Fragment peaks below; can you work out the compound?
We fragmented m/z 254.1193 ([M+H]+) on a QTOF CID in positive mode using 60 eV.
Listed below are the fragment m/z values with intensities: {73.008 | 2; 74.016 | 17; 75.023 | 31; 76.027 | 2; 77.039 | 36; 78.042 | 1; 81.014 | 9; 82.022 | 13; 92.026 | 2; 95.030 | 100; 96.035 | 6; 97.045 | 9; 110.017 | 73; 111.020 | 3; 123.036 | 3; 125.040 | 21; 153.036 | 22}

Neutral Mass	253.1114
Formula	C13H16FNO3
Rdbe	6
Smiles	COc1ccc(C(=O)NCC2CCCO2)cc1F
